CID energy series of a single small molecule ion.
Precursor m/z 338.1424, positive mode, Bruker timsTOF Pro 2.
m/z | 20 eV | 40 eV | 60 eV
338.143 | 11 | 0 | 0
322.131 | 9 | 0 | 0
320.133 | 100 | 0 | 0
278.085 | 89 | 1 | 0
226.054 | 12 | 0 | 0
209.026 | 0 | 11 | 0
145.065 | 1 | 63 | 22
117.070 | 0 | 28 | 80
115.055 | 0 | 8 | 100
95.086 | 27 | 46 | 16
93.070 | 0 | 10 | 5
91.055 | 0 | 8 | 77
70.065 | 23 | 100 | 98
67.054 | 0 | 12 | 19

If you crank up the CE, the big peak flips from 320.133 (C17H22NO3S+) to 115.055 (C9H7+).
Adduct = [M+H]+
Formula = C17H23NO4S
Smiles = O=S1(=O)c2ccc(C)cc2CC1C(=O)N1CCCC1CC(C)O
